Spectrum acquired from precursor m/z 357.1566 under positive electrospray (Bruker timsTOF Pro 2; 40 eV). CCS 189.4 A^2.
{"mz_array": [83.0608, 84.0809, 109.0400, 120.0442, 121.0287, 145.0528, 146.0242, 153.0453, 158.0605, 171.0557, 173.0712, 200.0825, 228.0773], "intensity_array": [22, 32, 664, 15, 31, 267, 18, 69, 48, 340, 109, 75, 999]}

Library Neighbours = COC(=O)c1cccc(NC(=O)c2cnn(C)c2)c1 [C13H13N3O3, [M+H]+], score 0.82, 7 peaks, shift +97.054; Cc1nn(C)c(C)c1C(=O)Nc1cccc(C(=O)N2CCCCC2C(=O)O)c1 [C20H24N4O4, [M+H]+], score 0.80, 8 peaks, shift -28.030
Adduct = [M+H]+
Formula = C18H20N4O4
Precursor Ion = C18H21N4O4+
Fragments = 228.0773 C12H10N3O2+, 200.0825 C11H10N3O+, 173.0712 C10H9N2O+, 171.0557 C10H7N2O+, 109.0400 C5H5N2O+
Diagnostic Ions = 84.0809 = tetrahydropyridinium (piperidine type)
Groups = carboxylic acid, amide, benzene ring, piperidine, pyrazole
Smiles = Cn1cc(C(=O)Nc2cccc(C(=O)N3CCCCC3C(=O)O)c2)cn1
